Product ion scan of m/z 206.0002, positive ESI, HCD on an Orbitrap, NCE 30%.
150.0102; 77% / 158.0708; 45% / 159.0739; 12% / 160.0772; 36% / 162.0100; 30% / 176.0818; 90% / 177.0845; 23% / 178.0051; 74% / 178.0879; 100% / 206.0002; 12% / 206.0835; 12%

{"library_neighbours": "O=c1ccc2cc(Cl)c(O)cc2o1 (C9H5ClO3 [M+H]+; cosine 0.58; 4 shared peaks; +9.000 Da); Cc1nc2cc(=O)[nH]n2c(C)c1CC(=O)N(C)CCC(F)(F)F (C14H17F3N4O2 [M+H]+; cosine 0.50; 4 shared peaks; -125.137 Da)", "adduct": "[M+H-H2O]+", "formula": "C10H6ClNO3", "fragments": "178.0051 C9H5ClNO+, 162.0100 C9H5ClN+, 150.0102 C8H5ClN+", "smiles": "O=C(O)c1c[nH]c2ccc(Cl)cc2c1=O", "name": "6-Chloro-4-hydroxyquinoline-3-carboxylic acid"}
